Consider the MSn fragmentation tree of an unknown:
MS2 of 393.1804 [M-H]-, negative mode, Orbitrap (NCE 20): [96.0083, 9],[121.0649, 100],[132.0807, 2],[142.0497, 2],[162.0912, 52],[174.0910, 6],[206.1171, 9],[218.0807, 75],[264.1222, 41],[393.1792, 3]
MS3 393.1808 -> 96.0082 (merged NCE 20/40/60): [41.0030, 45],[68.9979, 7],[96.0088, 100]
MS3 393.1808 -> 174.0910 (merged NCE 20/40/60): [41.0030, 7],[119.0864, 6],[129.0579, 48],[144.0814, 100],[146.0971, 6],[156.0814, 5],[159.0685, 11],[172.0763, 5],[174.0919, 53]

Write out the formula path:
C23H25N2O4- -(C12H13NO3)-> C11H12NO-
Q: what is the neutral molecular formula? C23H26N2O4. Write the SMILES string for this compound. CCOC(=O)C(Cc1c[nH]c2ccccc12)NC(=O)COc1ccc(CC)cc1.
